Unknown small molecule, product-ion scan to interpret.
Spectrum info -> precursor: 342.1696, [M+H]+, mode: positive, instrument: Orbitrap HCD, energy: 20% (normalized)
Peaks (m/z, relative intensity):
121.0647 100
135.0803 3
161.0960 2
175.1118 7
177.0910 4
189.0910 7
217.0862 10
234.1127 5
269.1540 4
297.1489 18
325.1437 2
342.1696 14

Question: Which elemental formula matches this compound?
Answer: C20H23NO4
Question: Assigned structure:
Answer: COc1cccc(CNC(=O)COc2cccc3c2OC(C)(C)C3)c1
